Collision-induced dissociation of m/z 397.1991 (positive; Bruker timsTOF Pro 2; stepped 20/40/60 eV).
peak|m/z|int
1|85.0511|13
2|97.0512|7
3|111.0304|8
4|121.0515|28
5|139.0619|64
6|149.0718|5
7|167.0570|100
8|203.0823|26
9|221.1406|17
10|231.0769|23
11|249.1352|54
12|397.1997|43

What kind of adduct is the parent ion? [M+H]+
Neutral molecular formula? C20H24N6O3
What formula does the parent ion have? C20H25N6O3+
Fragmentation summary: 203.0823 C11H11N2O2+; 139.0619 C5H7N4O+; 121.0515 C5H5N4+
Q: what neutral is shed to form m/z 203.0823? C9H14N4O
Detected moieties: amide, methoxy, benzene ring
Molecule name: N-(1-cyclohexyl-1H-1,2,4-triazol-3-yl)-3-[3-(4-methoxyphenyl)-1,2,4-oxadiazol-5-yl]propanamide
Structure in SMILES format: COc1ccc(-c2noc(CCC(=O)Nc3ncn(C4CCCCC4)n3)n2)cc1
